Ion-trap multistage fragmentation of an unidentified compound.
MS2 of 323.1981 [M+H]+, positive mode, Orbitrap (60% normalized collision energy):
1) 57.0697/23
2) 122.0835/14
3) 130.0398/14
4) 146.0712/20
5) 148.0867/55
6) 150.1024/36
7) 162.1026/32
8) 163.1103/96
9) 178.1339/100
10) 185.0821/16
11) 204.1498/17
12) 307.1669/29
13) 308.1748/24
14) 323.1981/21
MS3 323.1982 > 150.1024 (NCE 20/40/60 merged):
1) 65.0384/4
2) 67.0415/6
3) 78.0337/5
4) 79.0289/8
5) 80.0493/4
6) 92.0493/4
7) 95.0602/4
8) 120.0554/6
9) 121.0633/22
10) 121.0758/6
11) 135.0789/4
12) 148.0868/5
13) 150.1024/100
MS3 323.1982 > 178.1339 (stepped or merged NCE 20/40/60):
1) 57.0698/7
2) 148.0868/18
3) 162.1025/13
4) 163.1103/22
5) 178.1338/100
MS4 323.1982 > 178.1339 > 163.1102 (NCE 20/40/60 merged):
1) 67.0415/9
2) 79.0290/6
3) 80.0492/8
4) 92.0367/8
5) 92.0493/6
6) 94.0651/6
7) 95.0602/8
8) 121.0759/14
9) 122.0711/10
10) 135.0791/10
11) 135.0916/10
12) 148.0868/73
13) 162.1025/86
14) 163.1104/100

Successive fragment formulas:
C18H23N6+ -(C10H11N3)-> C8H12N3+
C18H23N6+ -(C8H7N3)-> C10H16N3+ -(CH3)-> C9H13N3+
Which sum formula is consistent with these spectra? C18H22N6
Q: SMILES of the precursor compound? CC(C)(C)c1ccc(N2CCN(c3ccc(C#N)nc3)CC2)nn1
Compound: 5-[4-(6-tert-butylpyridazin-3-yl)piperazin-1-yl]pyridine-2-carbonitrile
